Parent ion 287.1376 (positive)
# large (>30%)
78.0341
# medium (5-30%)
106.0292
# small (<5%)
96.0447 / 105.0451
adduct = [M+H]+
neutral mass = 286.1293
candidate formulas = C14H17F3N2O (+3.6 ppm), C12H22N4S2 (+6.1 ppm), C11H18N4O5 (+9.1 ppm); 30 CHNOPSFCl formulas within 10 ppm
formula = C14H17F3N2O
precursor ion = C14H18F3N2O+
smiles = CCCC1(C(F)(F)F)CCCN1C(=O)c1ccccn1
name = 2-[2-propyl-2-(trifluoromethyl)pyrrolidine-1-carbonyl]pyridine
instrument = Bruker timsTOF Pro 2
collision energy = 40 eV
ccs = 160.8
